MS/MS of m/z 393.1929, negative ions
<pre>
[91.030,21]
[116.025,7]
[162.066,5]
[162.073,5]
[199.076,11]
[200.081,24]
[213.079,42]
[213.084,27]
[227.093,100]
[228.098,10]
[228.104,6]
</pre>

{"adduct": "[M-H]-", "formula": "C22H26N4O3", "groups": "methoxy; benzene ring; pyridine; pyrimidine", "smiles": "COc1cc(C)c(CN(C)c2ccc(-c3nc(C)c(C)c(=O)[nH]3)cn2)cc1OC", "instrument": "Bruker timsTOF Pro 2", "collision_energy": "60 eV", "ccs": "211.1"}
